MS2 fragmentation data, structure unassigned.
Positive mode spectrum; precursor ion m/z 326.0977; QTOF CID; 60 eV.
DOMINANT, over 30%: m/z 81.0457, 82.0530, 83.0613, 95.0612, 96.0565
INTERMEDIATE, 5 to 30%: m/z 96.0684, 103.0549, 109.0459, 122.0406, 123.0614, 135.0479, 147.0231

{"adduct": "[M+H]+", "formula": "C14H16FN3O3S", "smiles": "c1c(F)cccc1C1COCCN1S(=O)(=O)c1cn(C)cn1"}
